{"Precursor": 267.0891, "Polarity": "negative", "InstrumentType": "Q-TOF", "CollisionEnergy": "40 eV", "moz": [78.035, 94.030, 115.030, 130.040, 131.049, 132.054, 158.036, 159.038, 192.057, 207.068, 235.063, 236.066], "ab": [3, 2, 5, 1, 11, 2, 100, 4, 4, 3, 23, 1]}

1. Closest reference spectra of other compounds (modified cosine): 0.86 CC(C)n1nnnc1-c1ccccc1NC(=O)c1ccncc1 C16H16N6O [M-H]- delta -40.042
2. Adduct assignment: [M-H]-
3. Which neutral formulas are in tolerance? C14H12N4O2 (+1.3 ppm), C10H17FO7 (+2.0 ppm), C8H18Cl2N6 (-2.3 ppm), C9H12F4N4O (+6.2 ppm), C8H14F2N4O4 (-7.2 ppm); 22 CHNOPSFCl formulas within 10 ppm
4. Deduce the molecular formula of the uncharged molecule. C14H12N4O2
5. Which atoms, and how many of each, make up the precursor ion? C14H11N4O2-
6. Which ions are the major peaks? 235.063 C13H7N4O-, 207.068 C12H7N4-, 158.036 C8H4N3O-, 115.030 C7H3N2-, 78.035 C5H4N-
7. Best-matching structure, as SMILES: COc1ncccc1C(=O)Nc1cccc2[nH]cnc12
